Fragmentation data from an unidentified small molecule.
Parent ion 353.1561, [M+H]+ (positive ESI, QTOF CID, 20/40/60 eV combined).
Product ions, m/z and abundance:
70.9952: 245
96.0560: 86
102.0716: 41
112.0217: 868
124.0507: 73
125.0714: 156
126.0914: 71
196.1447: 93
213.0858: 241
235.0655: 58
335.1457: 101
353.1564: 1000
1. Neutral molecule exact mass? 352.1482
2. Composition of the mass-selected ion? C15H22FN6OS+
3. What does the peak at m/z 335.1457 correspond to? C15H20FN6S+
4. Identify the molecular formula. C15H21FN6OS
5. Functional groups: amide; tertiary amine; pyrrolidine; thiazole
6. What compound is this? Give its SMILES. Cc1nc(CN2CC(F)CC2CNC(=O)CCc2nnc[nH]2)cs1
